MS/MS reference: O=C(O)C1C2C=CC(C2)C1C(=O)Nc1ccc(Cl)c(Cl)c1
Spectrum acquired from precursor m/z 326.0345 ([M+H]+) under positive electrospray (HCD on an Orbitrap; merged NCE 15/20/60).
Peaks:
Major, over 30%: 161.9871, 241.9776, 259.9881, 165.0546 | Moderate, 5 to 30%: 99.0073, 67.0539, 213.9818, 127.0180, 179.0131, 308.0244, 199.9664
